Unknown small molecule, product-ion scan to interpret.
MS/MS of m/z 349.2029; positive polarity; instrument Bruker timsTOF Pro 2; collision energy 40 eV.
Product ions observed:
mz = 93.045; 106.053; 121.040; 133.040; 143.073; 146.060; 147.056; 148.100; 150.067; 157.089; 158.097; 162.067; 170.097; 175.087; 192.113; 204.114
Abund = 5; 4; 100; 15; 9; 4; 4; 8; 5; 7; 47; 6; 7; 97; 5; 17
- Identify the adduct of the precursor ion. [M+H]+
- Computed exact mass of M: 348.1950
- Proposed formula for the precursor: C21H25N4O+
- Which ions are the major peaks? 175.087 C10H11N2O+, 158.097 C11H12N+, 121.040 C6H5N2O+
- Fragment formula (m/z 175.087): C10H11N2O+
- Going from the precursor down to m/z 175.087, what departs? C11H14N2
- Formula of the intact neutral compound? C21H24N4O
- Calc. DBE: 12
- Which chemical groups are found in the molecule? amide; benzene ring; pyridine; indole
- Identify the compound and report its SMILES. Cc1cccc2[nH]cc(CCNC(=O)c3ccc(NCC4CC4)nc3)c12
